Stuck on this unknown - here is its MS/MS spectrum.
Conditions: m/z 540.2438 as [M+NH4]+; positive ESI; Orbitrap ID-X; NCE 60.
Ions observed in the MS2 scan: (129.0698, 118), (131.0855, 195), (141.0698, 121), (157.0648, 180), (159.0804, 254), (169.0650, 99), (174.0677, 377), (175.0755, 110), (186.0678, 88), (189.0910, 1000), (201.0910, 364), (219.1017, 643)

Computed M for [M+NH4]+: 540.2438 - 18.0338 = 522.2100
5 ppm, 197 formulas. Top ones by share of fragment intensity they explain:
C20H27FN10O6 +0.1 ppm, 100%
C26H34O11 -0.3 ppm, 100%
C29H37Cl2FO3 -0.8 ppm, 100%
C21H31N8O6P -0.8 ppm, 100%
Candidate C26H34O11 preferred (-0.3 ppm, RDBE 10); candidates such as C20H27FN10O6 achieve the same coverage only with more heteroatom kinds.
Given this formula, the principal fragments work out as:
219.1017 C13H15O3+, loss of C13H23NO8
201.0910 C13H13O2+, loss of C13H25NO9
189.0910 C12H13O2+, loss of C14H25NO9
174.0677 C11H10O2+, loss of C15H28NO9
159.0804 C11H11O+, loss of C15H27NO10
Suggested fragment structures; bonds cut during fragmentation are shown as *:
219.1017 *CC1Cc2cc(OC)c(O)cc2C(*)C1CO
Formula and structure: C26H34O11; COc1cc(C2c3cc(O)c(OC)cc3CC(COC3OC(CO)C(O)C(O)C3O)C2CO)ccc1O
Can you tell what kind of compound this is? Lignans, neolignans and related compounds / Lignan glycosides
